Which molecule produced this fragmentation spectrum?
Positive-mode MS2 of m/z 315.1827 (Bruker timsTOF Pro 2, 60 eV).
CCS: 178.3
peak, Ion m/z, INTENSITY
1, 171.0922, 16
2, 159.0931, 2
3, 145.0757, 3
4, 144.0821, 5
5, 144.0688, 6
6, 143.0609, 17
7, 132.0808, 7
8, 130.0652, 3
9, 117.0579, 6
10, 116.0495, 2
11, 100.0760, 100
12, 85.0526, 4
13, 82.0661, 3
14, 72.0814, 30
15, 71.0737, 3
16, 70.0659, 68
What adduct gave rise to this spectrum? [M+H]+
Monoisotopic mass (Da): 314.1743
What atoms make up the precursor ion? C17H23N4O2+
Label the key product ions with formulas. 171.0922 C11H11N2+, 143.0609 C9H7N2+, 100.0760 C5H10NO+, 72.0814 C4H10N+, 70.0659 C4H8N+
m/z 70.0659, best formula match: C4H8N+
Assign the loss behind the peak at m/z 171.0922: C6H12N2O2
Which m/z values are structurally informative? 100.0760 = methylene-morpholinium
MolecularFormula: C17H22N4O2
Ring/double-bond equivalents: 9
Functional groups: amide; tertiary amine; nitrile; pyridine; piperidine; morpholine
State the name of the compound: 1-(4-methylmorpholine-2-carbonyl)-4-(pyridin-2-yl)piperidine-4-carbonitrile
Structure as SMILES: CN1CCOC(C(=O)N2CCC(C#N)(c3ccccn3)CC2)C1
